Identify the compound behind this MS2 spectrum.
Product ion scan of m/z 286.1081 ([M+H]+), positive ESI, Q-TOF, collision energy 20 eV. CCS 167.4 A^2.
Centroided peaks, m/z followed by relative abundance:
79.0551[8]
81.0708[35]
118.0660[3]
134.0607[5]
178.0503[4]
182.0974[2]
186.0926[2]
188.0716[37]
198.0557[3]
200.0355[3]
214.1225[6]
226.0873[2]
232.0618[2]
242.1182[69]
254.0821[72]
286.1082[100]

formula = C16H15NO4
smiles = COC(=O)c1ccc(N2C(=O)C3CC=CCC3C2=O)cc1
